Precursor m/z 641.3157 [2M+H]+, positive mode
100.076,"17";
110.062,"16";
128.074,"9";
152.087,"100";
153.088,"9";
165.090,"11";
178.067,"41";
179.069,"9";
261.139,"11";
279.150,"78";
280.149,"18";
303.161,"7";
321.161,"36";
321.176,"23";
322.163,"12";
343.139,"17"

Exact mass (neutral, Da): 320.1536. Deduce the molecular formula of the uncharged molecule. C17H21FN2O3. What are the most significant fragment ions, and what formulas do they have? 321.161 C17H22FN2O3+; 279.150 C15H20FN2O2+; 178.067 C10H9FNO+; 152.087 C9H11FN+; 100.076 C5H10NO+. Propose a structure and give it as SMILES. O=C(C)N1CCCC(O)(C(=O)N2CCc3cc(F)ccc3C2)C1. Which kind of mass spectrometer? Bruker timsTOF Pro 2. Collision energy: 60 eV. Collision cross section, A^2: 233.0.
